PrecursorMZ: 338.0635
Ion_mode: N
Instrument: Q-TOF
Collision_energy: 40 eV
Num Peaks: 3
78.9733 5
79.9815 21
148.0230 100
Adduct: [M-H]-
Formula: C14H17N3O3S2
Fragments: 148.0230 C8H6NS-; 79.9815 H2NO2S-; 78.9733 HNO2S-
Smiles: C(=O)(c1nsc2ccc(C)cc12)N1CCC(CS(N)(=O)=O)C1
